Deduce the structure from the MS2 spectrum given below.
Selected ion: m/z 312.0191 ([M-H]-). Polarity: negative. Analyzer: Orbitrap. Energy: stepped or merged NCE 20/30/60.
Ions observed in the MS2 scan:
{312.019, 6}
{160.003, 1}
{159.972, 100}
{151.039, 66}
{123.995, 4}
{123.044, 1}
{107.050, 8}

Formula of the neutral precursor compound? C14H13Cl2NO3
Which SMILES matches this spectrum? O=C(O)C1CC=CCC1C(=O)Nc1cc(Cl)ccc1Cl
Name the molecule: 6-[(2,5-dichlorophenyl)carbamoyl]cyclohex-3-ene-1-carboxylic acid
